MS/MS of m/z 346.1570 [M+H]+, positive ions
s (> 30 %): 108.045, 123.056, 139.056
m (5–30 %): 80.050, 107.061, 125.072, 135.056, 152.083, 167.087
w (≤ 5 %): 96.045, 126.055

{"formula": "C18H20FN3O3", "name": "6-[3-(3-fluoro-4-methoxyphenyl)-2-methylpropanoyl]-3H,4H,5H,6H,7H,8H-pyrido[4,3-d]pyrimidin-4-one", "smiles": "COc1ccc(CC(C)C(=O)N2CCc3nc[nH]c(=O)c3C2)cc1F", "instrument": "Bruker timsTOF Pro 2", "collision_energy": "40 eV", "ccs": "169.6"}
